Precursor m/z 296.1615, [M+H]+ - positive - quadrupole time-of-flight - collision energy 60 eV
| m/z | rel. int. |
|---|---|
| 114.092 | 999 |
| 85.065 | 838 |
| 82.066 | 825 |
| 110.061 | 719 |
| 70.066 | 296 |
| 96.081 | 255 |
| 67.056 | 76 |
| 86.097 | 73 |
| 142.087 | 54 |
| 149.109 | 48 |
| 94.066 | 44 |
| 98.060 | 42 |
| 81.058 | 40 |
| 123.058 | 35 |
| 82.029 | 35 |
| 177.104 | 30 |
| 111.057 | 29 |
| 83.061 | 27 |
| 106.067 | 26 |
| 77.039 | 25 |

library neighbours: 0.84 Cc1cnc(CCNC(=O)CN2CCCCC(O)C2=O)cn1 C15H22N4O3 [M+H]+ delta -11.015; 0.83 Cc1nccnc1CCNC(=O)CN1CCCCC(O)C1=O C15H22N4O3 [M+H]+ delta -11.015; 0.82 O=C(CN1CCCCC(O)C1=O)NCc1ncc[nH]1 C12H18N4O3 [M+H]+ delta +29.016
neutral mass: 295.1532
formula: C14H21N3O4
groups: amide, lactam, alcohol
smiles: CCc1ncc(CNC(=O)CN2CCCCC(O)C2=O)o1
name: N-[(2-ethyl-1,3-oxazol-5-yl)methyl]-2-(3-hydroxy-2-oxoazepan-1-yl)acetamide
